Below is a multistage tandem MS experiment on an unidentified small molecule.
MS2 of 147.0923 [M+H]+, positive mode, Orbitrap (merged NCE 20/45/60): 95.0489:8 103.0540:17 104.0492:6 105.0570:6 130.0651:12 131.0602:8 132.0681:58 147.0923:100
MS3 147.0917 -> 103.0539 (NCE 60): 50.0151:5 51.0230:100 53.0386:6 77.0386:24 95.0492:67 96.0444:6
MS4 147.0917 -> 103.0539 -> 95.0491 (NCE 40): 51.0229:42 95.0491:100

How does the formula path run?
C9H11N2+ -(CH4N2)-> C8H7+
Q: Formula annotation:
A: C9H10N2
Q: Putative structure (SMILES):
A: Cc1cc2cc(N)ccc2[nH]1
Q: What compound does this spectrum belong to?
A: 5-Amino-2-methylindole
